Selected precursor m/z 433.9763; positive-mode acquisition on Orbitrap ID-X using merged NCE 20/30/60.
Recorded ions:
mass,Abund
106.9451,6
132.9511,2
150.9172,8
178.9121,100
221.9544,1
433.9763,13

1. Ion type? [M+H]+
2. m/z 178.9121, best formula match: C5HCl2OS+
3. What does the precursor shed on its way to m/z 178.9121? C11H11F2N3S
4. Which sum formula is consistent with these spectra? C16H11Cl2F2N3OS2
5. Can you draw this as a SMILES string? O=C(c1cc(Cl)sc1Cl)N1CCN(c2nc3c(F)cc(F)cc3s2)CC1
